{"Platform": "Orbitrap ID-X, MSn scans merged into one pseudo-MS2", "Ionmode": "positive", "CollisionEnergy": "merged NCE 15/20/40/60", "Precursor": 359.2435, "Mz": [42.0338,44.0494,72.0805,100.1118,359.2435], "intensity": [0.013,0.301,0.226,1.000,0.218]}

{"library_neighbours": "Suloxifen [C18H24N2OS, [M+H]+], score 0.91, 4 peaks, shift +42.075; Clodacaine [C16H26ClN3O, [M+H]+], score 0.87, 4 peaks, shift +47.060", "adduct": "[M+H]+", "neutral_mass": "358.2369", "candidate_formulas": "C20H38OS2 (-0.5 ppm), C15H30F4N4O (+1.8 ppm), C20H30N4O2 (-1.8 ppm), C19H34O6 (+1.9 ppm), C15H33F3N4S (-4.4 ppm); 12 CHNOPSFCl formulas within 5 ppm", "formula": "C20H30N4O2", "precursor_ion": "C20H31N4O2+", "groups": "amide; tertiary amine; benzene ring; imidazole", "smiles": "N(CC)(CC)CCn1c(CCCC)nc2cc(C=CC(=O)NO)ccc21", "name": "Pracinostat"}
